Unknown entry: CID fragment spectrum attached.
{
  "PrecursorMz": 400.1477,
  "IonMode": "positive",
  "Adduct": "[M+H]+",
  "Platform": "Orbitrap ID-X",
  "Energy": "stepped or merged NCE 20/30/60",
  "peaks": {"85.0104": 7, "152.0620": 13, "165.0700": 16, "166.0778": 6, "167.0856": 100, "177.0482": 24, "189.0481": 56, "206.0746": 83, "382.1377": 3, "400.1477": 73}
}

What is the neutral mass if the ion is [M+H]+? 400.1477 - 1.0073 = 399.1404 Da.
Of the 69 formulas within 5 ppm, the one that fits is C24H21N3OS (-0.3 ppm, RDBE 16).
So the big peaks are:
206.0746 C10H12N3S+, loss of C14H10O
189.0481 C10H9N2S+, loss of C14H13NO
177.0482 C9H9N2S+, loss of C15H13NO
167.0856 C13H11+, loss of C11H11N3OS
166.0778 C13H10+, loss of C11H12N3OS
165.0700 C13H9+, loss of C11H13N3OS
Hence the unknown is O=C(NCCc1csc(-c2ccccn2)n1)C(c1ccccc1)c1ccccc1, corresponding to C24H21N3OS.
